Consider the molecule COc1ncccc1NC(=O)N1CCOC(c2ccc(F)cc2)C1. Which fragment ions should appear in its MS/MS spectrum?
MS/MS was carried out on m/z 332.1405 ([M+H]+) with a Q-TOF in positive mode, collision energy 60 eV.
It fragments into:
abundant [>30%]: 136.027. less abundant [5-30%]: 91.029	92.037	95.061	108.032	119.024	123.056	151.051.
